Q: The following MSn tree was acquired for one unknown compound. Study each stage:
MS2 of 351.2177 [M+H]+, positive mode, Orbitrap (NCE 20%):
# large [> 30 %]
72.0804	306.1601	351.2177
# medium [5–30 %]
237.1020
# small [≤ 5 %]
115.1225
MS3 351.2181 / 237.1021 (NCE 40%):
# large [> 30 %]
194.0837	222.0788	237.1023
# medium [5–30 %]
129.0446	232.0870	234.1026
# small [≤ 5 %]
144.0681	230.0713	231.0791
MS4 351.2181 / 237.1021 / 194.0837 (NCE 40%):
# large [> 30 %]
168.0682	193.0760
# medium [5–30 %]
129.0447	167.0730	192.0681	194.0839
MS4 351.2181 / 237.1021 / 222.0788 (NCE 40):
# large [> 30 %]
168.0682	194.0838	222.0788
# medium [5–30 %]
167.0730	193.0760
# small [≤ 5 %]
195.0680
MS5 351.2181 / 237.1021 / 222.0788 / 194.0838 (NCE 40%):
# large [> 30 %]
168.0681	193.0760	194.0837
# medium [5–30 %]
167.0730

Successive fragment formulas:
C21H27N4O+, minus C6H14N2 gives C15H13N2O+, minus C2H3O gives C13H10N2+
C21H27N4O+, minus C6H14N2 gives C15H13N2O+, minus CH3 gives C14H10N2O+, minus CO gives C13H10N2+
- Proposed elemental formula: C21H26N4O
- Which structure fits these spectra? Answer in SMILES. CCN(CCN(C)C)c1nc(-c2ccc(OC)cc2)nc2ccccc12
- Exam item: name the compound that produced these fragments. N-[2-(DIMETHYLAMINO)ETHYL]-N-ETHYL-2-(4-METHOXYPHENYL)QUINAZOLIN-4-AMINE
